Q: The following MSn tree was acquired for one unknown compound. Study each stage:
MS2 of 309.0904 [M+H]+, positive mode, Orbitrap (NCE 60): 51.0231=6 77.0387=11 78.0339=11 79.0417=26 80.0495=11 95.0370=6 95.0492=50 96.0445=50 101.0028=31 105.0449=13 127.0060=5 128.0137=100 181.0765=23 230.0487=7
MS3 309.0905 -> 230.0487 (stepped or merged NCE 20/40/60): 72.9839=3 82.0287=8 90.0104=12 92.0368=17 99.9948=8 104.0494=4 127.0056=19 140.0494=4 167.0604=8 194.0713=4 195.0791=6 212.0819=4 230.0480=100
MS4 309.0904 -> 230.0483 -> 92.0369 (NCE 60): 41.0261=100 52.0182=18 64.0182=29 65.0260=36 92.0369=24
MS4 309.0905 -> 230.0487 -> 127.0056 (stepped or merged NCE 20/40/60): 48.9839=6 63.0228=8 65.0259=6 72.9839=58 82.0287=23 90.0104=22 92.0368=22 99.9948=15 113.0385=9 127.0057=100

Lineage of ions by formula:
C17H14ClN4+ -(C5H5N)-> C12H9ClN3+ -(C7H5ClN)-> C5H4N2+
C17H14ClN4+ -(C5H5N)-> C12H9ClN3+ -(C7H5N)-> C5H4ClN2+
- Elemental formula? C17H13ClN4
- Connectivity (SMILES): N(N=C(c1ccccc1)c1ccccn1)c1ccc(Cl)cn1
- Which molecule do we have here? JIB 04
